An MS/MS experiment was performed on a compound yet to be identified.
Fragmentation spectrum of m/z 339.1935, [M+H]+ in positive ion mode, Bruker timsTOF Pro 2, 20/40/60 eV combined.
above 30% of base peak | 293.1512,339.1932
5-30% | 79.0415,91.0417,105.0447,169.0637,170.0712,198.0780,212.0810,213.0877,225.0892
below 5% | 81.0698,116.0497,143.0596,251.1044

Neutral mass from [M+H]+: 339.1935 - 1.0073 = 338.1862 Da.
35 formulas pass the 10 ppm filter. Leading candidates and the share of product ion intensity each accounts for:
C15H31FN2OS2 +0.1 ppm, 62%
C15H23FN6O2 -1.3 ppm, 68%
C18H22N6O +2.1 ppm, 98%
C14H27FN2O6 +2.7 ppm, 62%
C10H26N8O3S +4.0 ppm, 66%
Most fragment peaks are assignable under C18H22N6O, so it is kept (+2.1 ppm, RDBE 11).
Formulas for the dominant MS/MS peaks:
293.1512 C16H17N6+, loss of ethanol (C2H6O)
225.0892 C11H9N6+, loss of C7H14O
213.0877 C10H9N6+, loss of C8H14O
198.0780 C10H8N5+, loss of C8H15NO
79.0415 C5H5N+, loss of C13H18N5O
Bond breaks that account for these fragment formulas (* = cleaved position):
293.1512 *C1(CNc2ccc3nnc(-c4ccncc4)n3n2)CCCC1
225.0892 *CNc1ccc2nnc(-c3ccncc3)n2n1
213.0877 *Nc1ccc2nnc(-c3ccncc3)n2n1
198.0780 *c1ccc2nnc(-c3ccncc3)n2n1
Identified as CCOC1(CNc2ccc3nnc(-c4ccncc4)n3n2)CCCC1 (molecular formula C18H22N6O).
